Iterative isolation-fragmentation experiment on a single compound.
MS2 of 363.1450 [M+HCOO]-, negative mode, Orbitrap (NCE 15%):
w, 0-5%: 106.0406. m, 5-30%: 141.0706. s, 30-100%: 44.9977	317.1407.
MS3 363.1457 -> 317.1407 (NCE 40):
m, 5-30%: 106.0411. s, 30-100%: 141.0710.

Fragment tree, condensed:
C20H19N4O3- -(CH2O2)-> C19H17N4O-
Which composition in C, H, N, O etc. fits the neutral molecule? C19H18N4O. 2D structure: c1ccc2ccccc2c1CC(=O)NCCn1ccn2nccc12.
